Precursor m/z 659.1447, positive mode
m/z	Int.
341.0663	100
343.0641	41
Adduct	[2M+Na]+
Formula	C16H15ClN2O3
Fragments	341.0663 C16H15ClN2NaO3+
Rdbe	10
Instrument	Bruker timsTOF Pro 2
Collision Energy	60 eV
Ccs	244.7
